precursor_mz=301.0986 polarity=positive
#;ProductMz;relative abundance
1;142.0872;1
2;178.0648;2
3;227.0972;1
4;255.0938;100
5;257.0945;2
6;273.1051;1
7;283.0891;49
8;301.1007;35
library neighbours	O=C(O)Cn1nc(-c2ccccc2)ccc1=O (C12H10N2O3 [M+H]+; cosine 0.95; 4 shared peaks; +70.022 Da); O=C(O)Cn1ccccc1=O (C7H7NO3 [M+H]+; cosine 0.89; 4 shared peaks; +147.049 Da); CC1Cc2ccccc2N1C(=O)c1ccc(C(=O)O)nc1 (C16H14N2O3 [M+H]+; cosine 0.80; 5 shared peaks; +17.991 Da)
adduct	[M+H]+
neutral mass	300.0910
formula	C16H13FN2O3
fragments	283.0891 C16H12FN2O2+; 255.0938 C15H12FN2O+
name	5-(6-fluoro-1,2,3,4-tetrahydroquinoline-1-carbonyl)pyridine-2-carboxylic acid
smiles	O=C(O)c1ccc(C(=O)N2CCCc3cc(F)ccc32)cn1
instrument	Bruker timsTOF Pro 2
collision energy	20 eV
ccs	168.7
